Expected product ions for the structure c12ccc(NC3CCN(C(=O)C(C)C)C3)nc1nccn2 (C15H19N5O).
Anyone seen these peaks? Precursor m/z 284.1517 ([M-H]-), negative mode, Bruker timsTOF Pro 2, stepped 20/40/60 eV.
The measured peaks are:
m/z:86.060; int:6; annotation:C4H8NO- / m/z:144.056; int:46; annotation:C8H6N3- / m/z:145.052; int:11; annotation:C7H5N4- / m/z:185.083; int:39; annotation:C10H9N4- / m/z:284.151; int:100; annotation:C15H18N5O-
